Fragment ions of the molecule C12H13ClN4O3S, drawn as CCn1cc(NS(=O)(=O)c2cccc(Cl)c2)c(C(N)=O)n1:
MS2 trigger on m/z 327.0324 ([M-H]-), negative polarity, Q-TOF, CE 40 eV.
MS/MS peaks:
<111.001, 19>;<126.995, 2>;<153.078, 5>;<174.963, 100>;<191.026, 3>;<253.980, 4>;<254.988, 11>;<284.027, 10>;<297.993, 3>;<309.022, 2>;<327.035, 10>
Collision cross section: 172.3
